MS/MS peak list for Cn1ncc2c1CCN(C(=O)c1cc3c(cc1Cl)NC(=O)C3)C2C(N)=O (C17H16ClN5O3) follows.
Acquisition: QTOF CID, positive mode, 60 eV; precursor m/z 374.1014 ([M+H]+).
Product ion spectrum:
      mass     height annotation
   166.006        100  C8H5ClNO+
   194.001         45 C9H5ClNO2+
   138.011         19   C7H5ClN+
   102.035          5     C7H4N+
   111.000          5    C6H4Cl+
   136.088          4   C7H10N3+
   134.072          3
   138.995          3   C7H4ClO+
CCS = 192.8
